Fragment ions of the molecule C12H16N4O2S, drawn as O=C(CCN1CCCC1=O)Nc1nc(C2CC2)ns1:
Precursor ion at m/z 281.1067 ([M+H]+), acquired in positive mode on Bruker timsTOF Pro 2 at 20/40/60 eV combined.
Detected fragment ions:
mz,intensity,formula
68.049,14,C4H6N+
83.991,19,
86.062,11,C4H8NO+
86.991,8,
98.060,6,C5H8NO+
111.985,13,
129.011,38,
196.051,66,
196.056,100,
198.063,6,
281.101,9,
